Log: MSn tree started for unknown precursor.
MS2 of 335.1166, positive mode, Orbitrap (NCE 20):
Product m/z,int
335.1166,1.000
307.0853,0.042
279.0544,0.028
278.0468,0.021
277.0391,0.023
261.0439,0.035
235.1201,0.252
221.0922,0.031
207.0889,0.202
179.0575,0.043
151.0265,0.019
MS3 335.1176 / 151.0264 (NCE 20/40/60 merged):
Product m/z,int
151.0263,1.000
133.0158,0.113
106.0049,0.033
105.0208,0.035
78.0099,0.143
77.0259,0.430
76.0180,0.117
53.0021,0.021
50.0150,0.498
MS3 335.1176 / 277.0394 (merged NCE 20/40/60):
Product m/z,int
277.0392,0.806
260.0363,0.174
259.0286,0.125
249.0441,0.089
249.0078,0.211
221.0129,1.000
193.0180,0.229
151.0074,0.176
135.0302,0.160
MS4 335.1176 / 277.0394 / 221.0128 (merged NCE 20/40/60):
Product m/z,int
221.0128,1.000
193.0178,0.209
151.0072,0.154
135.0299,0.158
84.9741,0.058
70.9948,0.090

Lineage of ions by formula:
C15H19N4O3S+, minus C4H10 gives C11H9N4O3S+
Which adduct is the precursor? [M+H]+
Which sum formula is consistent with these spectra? C15H18N4O3S
Annotation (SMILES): CCOc1cc(-c2nn3cnnc3s2)cc(OCC)c1OCC
